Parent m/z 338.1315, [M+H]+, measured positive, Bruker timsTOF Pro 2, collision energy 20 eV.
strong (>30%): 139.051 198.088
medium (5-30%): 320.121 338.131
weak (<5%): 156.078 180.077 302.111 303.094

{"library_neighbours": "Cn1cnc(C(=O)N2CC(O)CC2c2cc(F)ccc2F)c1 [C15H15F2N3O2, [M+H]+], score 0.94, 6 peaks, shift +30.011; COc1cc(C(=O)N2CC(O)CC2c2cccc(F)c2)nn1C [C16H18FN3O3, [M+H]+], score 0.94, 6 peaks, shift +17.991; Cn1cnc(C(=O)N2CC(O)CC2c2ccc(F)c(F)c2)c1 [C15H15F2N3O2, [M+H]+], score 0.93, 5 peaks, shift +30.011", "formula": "C16H17F2N3O3", "precursor_ion": "C16H18F2N3O3+", "fragments": "320.121 C16H16F2N3O2+; 198.088 C8H12N3O3+", "neutral_losses": "H2O (water) to 320.121", "smiles": "COc1cc(C(=O)N2CC(O)CC2c2ccc(F)c(F)c2)nn1C"}
